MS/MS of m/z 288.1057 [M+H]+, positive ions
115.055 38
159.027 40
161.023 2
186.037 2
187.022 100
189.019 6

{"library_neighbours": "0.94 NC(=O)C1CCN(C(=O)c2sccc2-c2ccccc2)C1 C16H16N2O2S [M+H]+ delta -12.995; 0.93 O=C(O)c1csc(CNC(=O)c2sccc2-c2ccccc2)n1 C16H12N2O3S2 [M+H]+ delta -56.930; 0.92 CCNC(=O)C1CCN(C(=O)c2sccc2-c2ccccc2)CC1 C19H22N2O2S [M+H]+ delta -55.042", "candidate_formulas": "C16H17NO2S (+1.5 ppm), C7H18ClN5O5 (-4.3 ppm), C11H17F4NOS (+6.0 ppm), C13H19Cl2N3 (+9.8 ppm); 33 CHNOPSFCl formulas within 10 ppm", "formula": "C16H17NO2S", "smiles": "c1cccc(-c2cscc2C(=O)NC2CCCOC2)c1", "name": "N-[(3R)-oxan-3-yl]-4-phenylthiophene-3-carboxamide", "instrument": "Bruker timsTOF Pro 2", "collision_energy": "40 eV", "ccs": "161.7"}
